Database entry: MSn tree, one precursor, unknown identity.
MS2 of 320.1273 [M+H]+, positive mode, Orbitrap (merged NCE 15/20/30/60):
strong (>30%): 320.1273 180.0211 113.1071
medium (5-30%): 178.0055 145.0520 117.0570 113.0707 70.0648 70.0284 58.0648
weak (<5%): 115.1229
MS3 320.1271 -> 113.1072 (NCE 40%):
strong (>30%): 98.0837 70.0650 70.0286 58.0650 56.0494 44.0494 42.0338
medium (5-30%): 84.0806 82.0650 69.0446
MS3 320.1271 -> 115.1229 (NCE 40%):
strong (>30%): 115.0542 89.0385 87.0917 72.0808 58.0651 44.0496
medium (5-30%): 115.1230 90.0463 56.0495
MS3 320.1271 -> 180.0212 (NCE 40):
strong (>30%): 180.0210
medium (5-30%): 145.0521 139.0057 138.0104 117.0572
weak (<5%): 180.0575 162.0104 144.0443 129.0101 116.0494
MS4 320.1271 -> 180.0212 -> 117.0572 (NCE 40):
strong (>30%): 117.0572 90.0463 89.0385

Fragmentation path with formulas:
C15H19ClN5O+ -(C9H6ClN3O)-> C6H13N2+
C15H19ClN5O+ -(C9H4ClN3O)-> C6H15N2+
Question: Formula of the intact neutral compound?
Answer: C15H18ClN5O
Question: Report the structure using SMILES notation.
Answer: C1CN(C)CCCN1C(=O)c1cn(-c2cccc(Cl)c2)nn1
